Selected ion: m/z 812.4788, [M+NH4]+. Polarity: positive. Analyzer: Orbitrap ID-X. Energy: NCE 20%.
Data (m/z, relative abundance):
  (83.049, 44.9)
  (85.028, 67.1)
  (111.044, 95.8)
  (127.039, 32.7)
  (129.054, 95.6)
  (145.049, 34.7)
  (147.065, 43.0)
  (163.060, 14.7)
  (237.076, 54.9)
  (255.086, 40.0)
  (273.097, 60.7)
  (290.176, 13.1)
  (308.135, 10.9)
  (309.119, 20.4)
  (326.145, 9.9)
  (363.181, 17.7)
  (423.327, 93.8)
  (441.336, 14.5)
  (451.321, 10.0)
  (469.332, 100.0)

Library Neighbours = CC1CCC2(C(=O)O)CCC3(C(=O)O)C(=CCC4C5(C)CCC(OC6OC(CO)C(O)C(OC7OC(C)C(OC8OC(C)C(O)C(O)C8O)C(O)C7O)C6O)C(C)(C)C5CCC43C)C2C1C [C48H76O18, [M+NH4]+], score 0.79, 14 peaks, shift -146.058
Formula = C42H66O14
Fragments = 469.332 C30H45O4+; 423.327 C29H43O2+; 273.097 C12H17O7+; 237.076 C12H13O5+; 129.054 C6H9O3+; 111.044 C6H7O2+; 85.028 C4H5O2+; 83.049 C5H7O+
Class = Prenol lipids / Terpene glycosides
Smiles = CC1CCC2(C(=O)O)CCC3(C(=O)O)C(=CCC4C5(C)CCC(OC6OC(C)C(OC7OC(CO)C(O)C(O)C7O)C(O)C6O)C(C)(C)C5CCC43C)C2C1C
